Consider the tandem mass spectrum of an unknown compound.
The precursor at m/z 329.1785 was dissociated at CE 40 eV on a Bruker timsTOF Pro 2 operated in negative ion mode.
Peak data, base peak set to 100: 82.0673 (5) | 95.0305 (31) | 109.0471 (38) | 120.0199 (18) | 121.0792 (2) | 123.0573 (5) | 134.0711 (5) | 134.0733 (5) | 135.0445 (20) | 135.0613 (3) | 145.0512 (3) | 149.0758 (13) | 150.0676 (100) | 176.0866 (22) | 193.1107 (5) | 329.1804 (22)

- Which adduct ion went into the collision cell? [M-H]-
- Identify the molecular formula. C18H23FN4O
- Which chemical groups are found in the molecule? urea; benzene ring; pyrrolidine; pyrazole; aryl fluoride
- Which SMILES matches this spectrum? CCc1cc(NC(=O)N2CCC(Cc3ccc(F)cc3)C2)n(C)n1
